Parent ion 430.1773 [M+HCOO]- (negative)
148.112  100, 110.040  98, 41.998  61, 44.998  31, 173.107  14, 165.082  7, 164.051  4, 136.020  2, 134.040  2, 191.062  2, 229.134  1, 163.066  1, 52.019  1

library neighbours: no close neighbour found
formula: C21H24FN3O3
fragments: 148.112 C10H14N-; 110.040 C6H5FN-; 41.998 CNO-
groups: urea; carbamate; benzene ring; aryl fluoride
smiles: c1(C(C)(C)C)ccc(NC(=O)NCC2CN(c3ccc(F)cc3)C(=O)O2)cc1
instrument: Orbitrap ID-X
collision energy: NCE 60%
